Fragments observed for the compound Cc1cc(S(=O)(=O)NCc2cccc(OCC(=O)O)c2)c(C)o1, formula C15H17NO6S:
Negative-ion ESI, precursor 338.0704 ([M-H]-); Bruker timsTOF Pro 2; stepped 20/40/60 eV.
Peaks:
79.9817(7) H2NO2S-
97.0664(2) C6H9O-
118.0293(4) C7H4NO-
120.0449(3) C7H6NO-
122.0610(11) C7H8NO-
168.0124(13) C7H6NO2S-
174.0232(16) C6H8NO3S-
184.0078(3) C7H6NO3S-
186.0235(5) C7H8NO3S-
280.0658(100) C13H14NO4S-
294.0822(2) C14H16NO4S-
338.0713(20) C15H16NO6S-
CCS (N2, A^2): 170.7
